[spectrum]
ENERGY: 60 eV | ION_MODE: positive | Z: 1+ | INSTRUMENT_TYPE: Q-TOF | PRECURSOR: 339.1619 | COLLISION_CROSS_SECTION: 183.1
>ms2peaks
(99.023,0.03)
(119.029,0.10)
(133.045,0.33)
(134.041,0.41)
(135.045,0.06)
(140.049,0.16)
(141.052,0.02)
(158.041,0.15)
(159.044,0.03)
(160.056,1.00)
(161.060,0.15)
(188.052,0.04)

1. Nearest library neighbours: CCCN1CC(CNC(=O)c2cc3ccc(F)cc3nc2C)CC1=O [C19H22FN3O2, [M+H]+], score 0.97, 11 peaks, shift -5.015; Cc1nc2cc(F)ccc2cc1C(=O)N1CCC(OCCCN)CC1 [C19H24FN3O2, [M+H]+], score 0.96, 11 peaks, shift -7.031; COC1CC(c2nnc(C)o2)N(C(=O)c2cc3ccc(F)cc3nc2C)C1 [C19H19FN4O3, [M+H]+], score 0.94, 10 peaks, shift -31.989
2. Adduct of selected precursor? [M+H]+
3. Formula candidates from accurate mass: C11H21ClF2N8 (+0.1 ppm), C19H19FN4O (+1.0 ppm), C11H23F5N4S (-5.1 ppm), C8H21F3N6O5 (+6.1 ppm); 49 CHNOPSFCl formulas within 10 ppm
4. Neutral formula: C19H19FN4O
5. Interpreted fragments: 188.052 C11H7FNO+, 160.056 C10H7FN+, 158.041 C10H5FN+, 140.049 C10H6N+
6. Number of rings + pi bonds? 12
7. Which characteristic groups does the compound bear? amide, benzene ring, pyridine, piperidine, imidazole, aryl fluoride
8. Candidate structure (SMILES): Cc1cc(C(=O)N2CCCC(n3ccnc3)C2)c2ccc(F)cc2n1
